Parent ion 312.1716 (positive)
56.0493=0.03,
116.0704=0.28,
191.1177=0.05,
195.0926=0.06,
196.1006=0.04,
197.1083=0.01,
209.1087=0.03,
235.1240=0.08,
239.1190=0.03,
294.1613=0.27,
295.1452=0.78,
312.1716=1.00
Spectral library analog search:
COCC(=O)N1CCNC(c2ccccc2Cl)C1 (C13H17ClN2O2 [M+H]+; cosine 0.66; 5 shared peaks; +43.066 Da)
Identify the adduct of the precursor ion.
[M+H]+
Formula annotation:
C15H22FN3O3
What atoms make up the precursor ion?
C15H23FN3O3+
Annotate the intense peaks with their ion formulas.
295.1452 C15H20FN2O3+, 294.1613 C15H21FN3O2+, 239.1190 C12H16FN2O2+, 235.1240 C13H16FN2O+, 196.1006 C10H13FN2O+, 195.0926 C10H12FN2O+, 191.1177 C11H15N2O+, 116.0704 C5H10NO2+
Double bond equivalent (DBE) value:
6
Proposed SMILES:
CC(=O)N(CC(O)CN)c1ccc(N2CCOCC2)c(F)c1
Substance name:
BL6BV7F8EG
Which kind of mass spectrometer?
Orbitrap ID-X
CE:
20% (normalized)
